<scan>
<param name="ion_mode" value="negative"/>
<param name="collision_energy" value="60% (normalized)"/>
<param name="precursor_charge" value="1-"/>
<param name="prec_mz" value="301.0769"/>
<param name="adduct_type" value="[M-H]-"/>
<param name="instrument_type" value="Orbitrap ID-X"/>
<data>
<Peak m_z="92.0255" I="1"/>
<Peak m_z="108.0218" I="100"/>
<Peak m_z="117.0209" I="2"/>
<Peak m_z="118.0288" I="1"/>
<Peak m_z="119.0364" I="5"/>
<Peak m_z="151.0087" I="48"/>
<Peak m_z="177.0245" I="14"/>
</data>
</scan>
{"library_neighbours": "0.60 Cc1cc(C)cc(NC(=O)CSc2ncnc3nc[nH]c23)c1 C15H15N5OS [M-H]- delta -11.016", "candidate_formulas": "C14H14N4O2S (+1.4 ppm), C13H16ClFN2O3 (+2.7 ppm), C12H21Cl2FO3 (-3.3 ppm), C11H18ClF3N2S (+3.5 ppm), C9H15ClN8S (+4.3 ppm); 25 CHNOPSFCl formulas within 5 ppm", "formula": "C14H14N4O2S", "class": "Organoheterocyclic compounds / Imidazopyrimidines", "smiles": "COc1ccc(OCCSc2ncnc3nc[nH]c23)cc1", "name": "6-[2-(4-methoxyphenoxy)ethylsulfanyl]-7H-purine"}
